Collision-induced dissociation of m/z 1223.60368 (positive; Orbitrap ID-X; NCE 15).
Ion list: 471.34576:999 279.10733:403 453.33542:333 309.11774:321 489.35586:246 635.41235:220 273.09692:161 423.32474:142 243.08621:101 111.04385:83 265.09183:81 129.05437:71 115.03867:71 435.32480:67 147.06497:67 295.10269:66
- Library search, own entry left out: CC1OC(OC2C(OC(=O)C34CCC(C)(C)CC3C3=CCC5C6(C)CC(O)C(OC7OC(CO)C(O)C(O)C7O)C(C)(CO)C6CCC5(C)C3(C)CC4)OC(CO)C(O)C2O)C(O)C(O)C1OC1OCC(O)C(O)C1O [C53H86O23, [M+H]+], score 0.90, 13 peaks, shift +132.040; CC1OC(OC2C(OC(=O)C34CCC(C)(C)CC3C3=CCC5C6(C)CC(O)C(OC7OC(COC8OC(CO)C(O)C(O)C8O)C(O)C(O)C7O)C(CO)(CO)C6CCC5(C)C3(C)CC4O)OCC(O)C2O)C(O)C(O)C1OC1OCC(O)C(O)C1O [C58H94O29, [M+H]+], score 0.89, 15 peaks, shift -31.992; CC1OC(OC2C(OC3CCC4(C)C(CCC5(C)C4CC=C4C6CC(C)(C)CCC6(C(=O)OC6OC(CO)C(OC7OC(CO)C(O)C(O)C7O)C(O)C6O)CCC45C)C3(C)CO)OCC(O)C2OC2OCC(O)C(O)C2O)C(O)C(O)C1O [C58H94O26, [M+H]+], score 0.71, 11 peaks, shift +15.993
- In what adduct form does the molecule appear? [M+H]+
- Elemental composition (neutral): C58H94O27
- Chemical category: Prenol lipids
- Resolved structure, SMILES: CC1OC(OC2C(OC(=O)C34CCC(C)(C)CC3C3=CCC5C6(C)CC(O)C(OC7OC(CO)C(O)C(O)C7O)C(C)(CO)C6CCC5(C)C3(C)CC4)OC(CO)C(O)C2O)C(O)C(OC2OCC(O)(CO)C2O)C1OC1OCC(O)C(O)C1O
- What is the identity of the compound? Polygalasaponin V
- Family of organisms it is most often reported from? Polygalaceae
